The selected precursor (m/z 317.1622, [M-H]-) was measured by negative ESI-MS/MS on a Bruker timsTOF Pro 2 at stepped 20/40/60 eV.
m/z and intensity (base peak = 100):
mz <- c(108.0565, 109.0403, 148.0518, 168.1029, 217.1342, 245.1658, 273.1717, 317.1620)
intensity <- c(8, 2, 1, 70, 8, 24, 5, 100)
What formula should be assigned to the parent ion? C16H21N4O3-. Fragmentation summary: 273.1717 C15H21N4O-, 168.1029 C9H14NO2-, 108.0565 C5H6N3-. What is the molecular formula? C16H22N4O3. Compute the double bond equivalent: 8. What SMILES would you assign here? C1CCCC2C1CC(C(=O)O)N2C(=O)Cn1cc(C2CC2)nn1.
